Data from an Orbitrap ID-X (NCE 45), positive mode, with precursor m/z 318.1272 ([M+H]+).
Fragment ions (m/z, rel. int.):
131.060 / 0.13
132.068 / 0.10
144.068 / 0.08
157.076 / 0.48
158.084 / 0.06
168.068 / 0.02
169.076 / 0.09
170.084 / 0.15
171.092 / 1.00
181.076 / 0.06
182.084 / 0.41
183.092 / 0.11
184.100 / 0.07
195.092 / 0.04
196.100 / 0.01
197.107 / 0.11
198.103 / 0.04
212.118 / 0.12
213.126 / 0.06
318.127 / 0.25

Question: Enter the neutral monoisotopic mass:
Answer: 317.1198
Question: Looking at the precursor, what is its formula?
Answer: C16H20N3O2S+
Question: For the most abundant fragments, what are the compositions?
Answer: 182.084 C12H10N2+, 171.092 C11H11N2+, 157.076 C10H9N2+
Question: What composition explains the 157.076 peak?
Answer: C10H9N2+
Question: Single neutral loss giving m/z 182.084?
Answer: C4H10NO2S
Question: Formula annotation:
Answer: C16H19N3O2S
Question: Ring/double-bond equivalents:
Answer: 9
Question: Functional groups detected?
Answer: sulfonamide, pyridine, piperidine
Question: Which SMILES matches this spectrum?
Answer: O=S(=O)(C1CC1)N1CCC(c2ccc3cccnc3n2)CC1
